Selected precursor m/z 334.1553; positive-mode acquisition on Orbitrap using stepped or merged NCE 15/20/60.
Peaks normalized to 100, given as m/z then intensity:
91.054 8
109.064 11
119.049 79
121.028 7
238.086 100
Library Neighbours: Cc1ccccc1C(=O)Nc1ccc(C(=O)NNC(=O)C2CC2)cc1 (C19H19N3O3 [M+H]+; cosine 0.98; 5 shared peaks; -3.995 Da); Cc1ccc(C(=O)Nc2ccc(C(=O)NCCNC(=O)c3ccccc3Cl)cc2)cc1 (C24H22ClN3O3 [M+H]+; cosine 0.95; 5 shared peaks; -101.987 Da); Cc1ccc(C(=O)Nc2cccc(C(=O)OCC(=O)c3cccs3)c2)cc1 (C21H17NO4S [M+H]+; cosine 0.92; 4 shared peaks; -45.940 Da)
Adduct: [M+H]+
Formula: C20H19N3O2
Precursor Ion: C20H20N3O2+
Fragments: 238.086 C15H12NO2+, 119.049 C8H7O+, 91.054 C7H7+
Rdbe: 13
Smiles: Cc1cccc(C(=O)Nc2ccc(C(=O)n3nc(C)cc3C)cc2)c1
